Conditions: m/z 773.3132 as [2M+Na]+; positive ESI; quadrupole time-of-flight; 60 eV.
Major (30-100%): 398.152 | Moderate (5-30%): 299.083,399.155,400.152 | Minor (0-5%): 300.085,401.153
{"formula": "C19H25N3O3S"}
